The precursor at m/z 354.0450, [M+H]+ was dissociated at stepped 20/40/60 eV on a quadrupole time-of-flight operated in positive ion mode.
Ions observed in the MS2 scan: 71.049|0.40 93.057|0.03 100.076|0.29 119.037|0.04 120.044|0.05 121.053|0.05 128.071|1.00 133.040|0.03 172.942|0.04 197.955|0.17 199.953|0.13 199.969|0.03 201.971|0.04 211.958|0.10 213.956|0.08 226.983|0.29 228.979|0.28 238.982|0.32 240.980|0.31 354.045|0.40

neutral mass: 353.0375
formula: C14H16BrN3O3
smiles: COc1ccc(Br)cc1-c1noc(C2OCCC2CN)n1
